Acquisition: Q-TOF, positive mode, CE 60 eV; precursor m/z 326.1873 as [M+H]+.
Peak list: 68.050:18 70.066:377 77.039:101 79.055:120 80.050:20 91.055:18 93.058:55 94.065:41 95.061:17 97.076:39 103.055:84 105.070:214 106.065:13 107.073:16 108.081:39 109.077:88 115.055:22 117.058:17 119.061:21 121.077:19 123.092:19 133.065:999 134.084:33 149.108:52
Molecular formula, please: C19H23N3O2. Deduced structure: Cc1n[nH]c(C)c1C1CCCN1C(=O)Cc1ccc2c(c1)CCO2. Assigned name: 2-(2,3-dihydro-1-benzofuran-5-yl)-1-[2-(3,5-dimethyl-1H-pyrazol-4-yl)pyrrolidin-1-yl]ethan-1-one.
